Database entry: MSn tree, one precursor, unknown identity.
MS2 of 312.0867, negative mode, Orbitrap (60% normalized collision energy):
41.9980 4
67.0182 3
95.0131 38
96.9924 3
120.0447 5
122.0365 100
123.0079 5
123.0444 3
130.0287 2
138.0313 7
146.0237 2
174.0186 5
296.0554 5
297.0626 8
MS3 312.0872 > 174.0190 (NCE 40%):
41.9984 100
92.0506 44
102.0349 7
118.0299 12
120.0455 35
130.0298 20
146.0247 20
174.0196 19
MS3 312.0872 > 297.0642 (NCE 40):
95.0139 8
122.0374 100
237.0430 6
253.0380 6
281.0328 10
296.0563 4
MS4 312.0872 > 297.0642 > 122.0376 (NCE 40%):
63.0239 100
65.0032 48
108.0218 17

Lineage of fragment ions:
C17H14NO5- -(C8H10O2)-> C9H4NO3-
C17H14NO5- -(CH3)-> C16H11NO5- -(C9H5NO3)-> C7H6O2-
ADDUCT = [M-H]-
FORMULA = C17H15NO5
SMILES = COc1cc(OC)cc(C(=O)Nc2ccc3c(c2)COC3=O)c1
